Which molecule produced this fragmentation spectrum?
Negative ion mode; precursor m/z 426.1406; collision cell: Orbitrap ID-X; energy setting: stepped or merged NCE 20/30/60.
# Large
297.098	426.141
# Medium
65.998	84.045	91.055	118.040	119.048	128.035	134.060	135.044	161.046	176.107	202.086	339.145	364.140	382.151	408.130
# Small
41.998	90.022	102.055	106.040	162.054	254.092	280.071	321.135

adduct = [M-H]-
formula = C20H21N5O6
class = Amino acids, peptides, and analogues
smiles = Nc1nc(=O)c2c(CCc3ccc(C(=O)NC(CCC(=O)O)C(=O)O)cc3)c[nH]c2[nH]1
